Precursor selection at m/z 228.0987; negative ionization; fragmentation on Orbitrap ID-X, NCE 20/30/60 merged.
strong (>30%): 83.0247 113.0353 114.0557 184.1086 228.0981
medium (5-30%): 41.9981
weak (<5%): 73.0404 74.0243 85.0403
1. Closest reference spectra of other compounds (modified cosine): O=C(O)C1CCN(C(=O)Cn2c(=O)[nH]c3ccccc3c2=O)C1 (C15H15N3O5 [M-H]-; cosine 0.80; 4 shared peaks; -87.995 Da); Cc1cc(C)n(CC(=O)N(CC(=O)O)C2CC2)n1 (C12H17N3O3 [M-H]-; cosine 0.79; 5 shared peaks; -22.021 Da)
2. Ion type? [M-H]-
3. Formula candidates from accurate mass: C7H17F2N3OS (-0.3 ppm), C9H15N3O4 (-1.2 ppm), C10H16FN3S (+4.7 ppm)
4. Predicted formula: C9H15N3O4
5. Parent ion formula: C9H14N3O4-
6. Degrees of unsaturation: 4
7. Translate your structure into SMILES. NCC(=O)NCC(=O)N1CCCC1C(=O)O
8. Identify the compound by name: H-Gly-Gly-Pro-OH
